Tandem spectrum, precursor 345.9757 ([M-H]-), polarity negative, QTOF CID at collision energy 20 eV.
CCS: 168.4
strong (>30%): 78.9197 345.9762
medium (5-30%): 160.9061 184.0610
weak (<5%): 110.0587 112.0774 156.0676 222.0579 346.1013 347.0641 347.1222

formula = C12H14BrNO4S
smiles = O=C(O)CN(C(=O)c1sccc1Br)C1CCOCC1
